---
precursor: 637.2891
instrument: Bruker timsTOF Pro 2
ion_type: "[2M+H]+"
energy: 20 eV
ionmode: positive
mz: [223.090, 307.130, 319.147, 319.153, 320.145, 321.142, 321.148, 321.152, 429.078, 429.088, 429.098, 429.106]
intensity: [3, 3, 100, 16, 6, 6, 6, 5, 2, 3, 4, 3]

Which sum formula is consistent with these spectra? C17H22N2O2S
Give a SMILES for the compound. CNS(=O)(=O)c1cccc(C(C)NCc2cccc(C)c2)c1
